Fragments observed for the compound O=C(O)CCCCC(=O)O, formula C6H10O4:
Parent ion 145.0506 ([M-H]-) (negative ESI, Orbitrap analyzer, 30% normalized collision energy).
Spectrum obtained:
  x:81.034 rel_int:0.278
  x:83.050 rel_int:1.000
  x:101.060 rel_int:0.805
  x:145.050 rel_int:0.053
